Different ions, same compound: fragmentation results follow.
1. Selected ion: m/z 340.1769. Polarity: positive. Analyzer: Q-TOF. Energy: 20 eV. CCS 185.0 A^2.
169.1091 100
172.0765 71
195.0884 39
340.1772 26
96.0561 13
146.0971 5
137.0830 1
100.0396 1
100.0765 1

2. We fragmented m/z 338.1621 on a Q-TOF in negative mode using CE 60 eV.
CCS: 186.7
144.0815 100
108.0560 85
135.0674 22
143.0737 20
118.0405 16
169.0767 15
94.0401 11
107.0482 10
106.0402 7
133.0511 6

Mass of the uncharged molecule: 339.1696 from 340.1769 as [M+H]+, 339.1694 from 338.1621 as [M-H]-.
So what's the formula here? C18H21N5O2. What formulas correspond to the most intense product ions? from the [M+H]+ precursor, 195.0884 C8H11N4O2+; 172.0765 C11H10NO+; 169.1091 C7H13N4O+; 146.0971 C10H12N+; 96.0561 C4H6N3+. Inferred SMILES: COC1CC(c2ncn[nH]2)N(C(=O)c2cc3c(C)cc(C)cc3[nH]2)C1.
